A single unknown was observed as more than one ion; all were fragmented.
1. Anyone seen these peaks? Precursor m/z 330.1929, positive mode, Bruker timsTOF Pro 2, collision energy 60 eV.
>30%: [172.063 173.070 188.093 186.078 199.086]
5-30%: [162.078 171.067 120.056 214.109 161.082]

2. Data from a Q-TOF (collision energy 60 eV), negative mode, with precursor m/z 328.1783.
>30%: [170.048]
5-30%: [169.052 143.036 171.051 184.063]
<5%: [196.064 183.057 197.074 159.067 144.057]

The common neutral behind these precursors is 329.1856 from 330.1929 as [M+H]+; 329.1856 from 328.1783 as [M-H]-.
Q: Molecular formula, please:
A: C17H23N5O2
Q: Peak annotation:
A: from the [M+H]+ precursor, 214.109 C11H12N5+; 188.093 C9H10N5+; 186.078 C9H8N5+; 171.067 C9H7N4+; 162.078 C7H8N5+
Q: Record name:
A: {3-[(3-{[3-(hydroxymethyl)cyclobutyl]amino}pyrido[2,3-b]pyrazin-2-yl)amino]cyclobutyl}methanol
Q: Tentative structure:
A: OCC1CC(Nc2nc3cccnc3nc2NC2CC(CO)C2)C1
